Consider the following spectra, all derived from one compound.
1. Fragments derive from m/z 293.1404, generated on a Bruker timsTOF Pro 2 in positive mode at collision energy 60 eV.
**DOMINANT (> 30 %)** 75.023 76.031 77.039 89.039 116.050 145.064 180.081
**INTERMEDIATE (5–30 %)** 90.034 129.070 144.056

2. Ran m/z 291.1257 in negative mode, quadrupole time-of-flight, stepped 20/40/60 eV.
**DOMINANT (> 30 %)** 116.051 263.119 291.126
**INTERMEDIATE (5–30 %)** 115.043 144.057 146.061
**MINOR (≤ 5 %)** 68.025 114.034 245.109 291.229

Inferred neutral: 292.1331 from 293.1404 as [M+H]+; 292.1330 from 291.1257 as [M-H]-
Formula	C17H16N4O
Fragments	from the [M-H]- precursor, 146.061 C9H8NO-, 144.057 C8H6N3-, 116.051 C8H6N-, 115.043 C8H5N-
Smiles	Cc1ccc(C)c(NC(=O)c2cccc(-n3ccnn3)c2)c1
Name	N-(2,5-dimethylphenyl)-3-(1H-1,2,3-triazol-1-yl)benzamide
